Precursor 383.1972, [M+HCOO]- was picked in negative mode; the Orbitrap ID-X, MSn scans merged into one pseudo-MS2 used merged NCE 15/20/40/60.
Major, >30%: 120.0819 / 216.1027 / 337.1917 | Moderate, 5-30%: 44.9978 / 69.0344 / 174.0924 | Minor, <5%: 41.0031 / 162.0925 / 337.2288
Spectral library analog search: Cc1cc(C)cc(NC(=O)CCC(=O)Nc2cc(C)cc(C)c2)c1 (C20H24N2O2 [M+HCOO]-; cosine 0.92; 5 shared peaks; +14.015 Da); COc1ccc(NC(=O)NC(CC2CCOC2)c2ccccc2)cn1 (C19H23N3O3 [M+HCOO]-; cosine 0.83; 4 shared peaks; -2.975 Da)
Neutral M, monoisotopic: 338.1994
Provide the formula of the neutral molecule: C21H26N2O2
SMILES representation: c1cc(C)c(C)cc1NC(=O)CCCC(=O)Nc1ccc(C)c(C)c1
